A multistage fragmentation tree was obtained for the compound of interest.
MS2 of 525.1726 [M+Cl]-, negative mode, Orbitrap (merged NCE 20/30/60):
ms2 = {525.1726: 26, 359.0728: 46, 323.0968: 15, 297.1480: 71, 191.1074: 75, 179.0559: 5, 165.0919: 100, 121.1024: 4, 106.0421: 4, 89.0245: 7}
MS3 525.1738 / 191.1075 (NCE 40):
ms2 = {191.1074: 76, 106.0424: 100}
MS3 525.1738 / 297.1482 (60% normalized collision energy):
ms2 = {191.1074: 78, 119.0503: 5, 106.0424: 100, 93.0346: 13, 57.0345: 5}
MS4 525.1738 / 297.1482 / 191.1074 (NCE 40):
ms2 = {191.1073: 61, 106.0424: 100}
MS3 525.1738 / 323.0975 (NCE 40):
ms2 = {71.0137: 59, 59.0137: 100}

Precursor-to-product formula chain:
C22H34ClO12-, minus C10H19ClO10 gives C12H15O2-
C22H34ClO12-, minus C10H15ClO2 gives C12H19O10-
1. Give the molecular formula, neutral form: C22H34O12
2. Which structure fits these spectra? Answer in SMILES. OC1C(O)C(COC2OC(CO)C(O)C(O)C2O)OC(OC(=O)C2=C(C)C=CCC2(C)C)C1O
3. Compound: jasminoside R
